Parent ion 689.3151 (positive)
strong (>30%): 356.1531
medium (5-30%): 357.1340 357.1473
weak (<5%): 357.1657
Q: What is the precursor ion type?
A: [2M+Na]+
Q: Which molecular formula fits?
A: C16H23N5OS
Q: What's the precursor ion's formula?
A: C32H46N10NaO2S2+
Q: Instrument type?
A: Bruker timsTOF Pro 2
Q: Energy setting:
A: stepped 20/40/60 eV
Q: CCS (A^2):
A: 260.6
